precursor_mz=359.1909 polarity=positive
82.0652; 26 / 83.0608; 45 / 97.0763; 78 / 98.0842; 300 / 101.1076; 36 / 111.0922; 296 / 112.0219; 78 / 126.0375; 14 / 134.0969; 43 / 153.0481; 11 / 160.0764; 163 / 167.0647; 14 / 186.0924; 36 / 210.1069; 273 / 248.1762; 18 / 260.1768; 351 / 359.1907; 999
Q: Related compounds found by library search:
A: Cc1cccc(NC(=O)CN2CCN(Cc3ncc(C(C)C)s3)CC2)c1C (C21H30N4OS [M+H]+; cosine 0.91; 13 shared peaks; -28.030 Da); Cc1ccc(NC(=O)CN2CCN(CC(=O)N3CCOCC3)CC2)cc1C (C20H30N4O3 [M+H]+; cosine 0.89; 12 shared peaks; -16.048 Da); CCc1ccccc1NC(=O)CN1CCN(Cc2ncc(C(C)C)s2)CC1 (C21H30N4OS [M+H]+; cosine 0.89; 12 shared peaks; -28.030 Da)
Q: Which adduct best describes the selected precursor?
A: [M+H]+
Q: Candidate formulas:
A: C19H26N4OS (+2.5 ppm), C17H28FN2O3P (+4.1 ppm), C16H24F2N4O3 (+5.5 ppm), C13H31ClN4O3S (+8.6 ppm), C14H31ClN2O6 (-9.6 ppm); 54 CHNOPSFCl formulas within 10 ppm
Q: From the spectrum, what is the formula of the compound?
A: C19H26N4OS
Q: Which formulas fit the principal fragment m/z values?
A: 260.1768 C15H22N3O+; 210.1069 C10H16N3S+; 160.0764 C10H10NO+; 111.0922 C6H11N2+; 98.0842 C5H10N2+
Q: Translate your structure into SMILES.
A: Cc1cnc(CN2CCN(CC(=O)Nc3cccc(C)c3C)CC2)s1
Q: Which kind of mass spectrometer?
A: Bruker timsTOF Pro 2
Q: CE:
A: stepped 20/40/60 eV
Q: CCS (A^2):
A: 192.1
